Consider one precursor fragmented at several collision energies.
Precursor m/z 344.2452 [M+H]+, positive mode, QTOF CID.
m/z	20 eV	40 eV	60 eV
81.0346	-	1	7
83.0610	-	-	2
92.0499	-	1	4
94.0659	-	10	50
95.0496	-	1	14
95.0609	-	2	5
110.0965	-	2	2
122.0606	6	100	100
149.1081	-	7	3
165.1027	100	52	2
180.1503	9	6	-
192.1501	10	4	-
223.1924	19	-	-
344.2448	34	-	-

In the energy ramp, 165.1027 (C9H13N2O+) starts as the base peak and 122.0606 (C7H8NO+) ends as it.
Give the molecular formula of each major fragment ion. 223.1924 C12H23N4+; 165.1027 C9H13N2O+; 122.0606 C7H8NO+; 94.0659 C6H8N+. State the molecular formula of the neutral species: C19H29N5O. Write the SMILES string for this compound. Cc1ccc(O)c(CN(C)CC2CCCN(C)C2c2ccnn2C)n1.
